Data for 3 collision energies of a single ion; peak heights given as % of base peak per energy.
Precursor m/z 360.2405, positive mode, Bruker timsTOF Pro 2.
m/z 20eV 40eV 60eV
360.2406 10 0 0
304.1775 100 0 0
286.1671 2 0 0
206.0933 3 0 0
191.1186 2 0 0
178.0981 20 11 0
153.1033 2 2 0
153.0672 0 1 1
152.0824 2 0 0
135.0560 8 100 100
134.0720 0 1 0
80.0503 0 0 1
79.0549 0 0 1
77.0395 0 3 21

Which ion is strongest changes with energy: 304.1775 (C15H22N5O2+) at the low end, 135.0560 (C7H7N2O+) at the high end.
PRECURSOR_TYPE: [M+H]+. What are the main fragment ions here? 304.1775 C15H22N5O2+; 178.0981 C9H12N3O+; 135.0560 C7H7N2O+. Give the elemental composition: C19H29N5O2. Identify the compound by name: 1-tert-butyl-N-[1-(3-tert-butyl-1,2,4-oxadiazol-5-yl)ethyl]-5-cyclopropyl-1H-pyrazole-3-carboxamide. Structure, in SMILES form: CC(NC(=O)c1cc(C2CC2)n(C(C)(C)C)n1)c1nc(C(C)(C)C)no1.
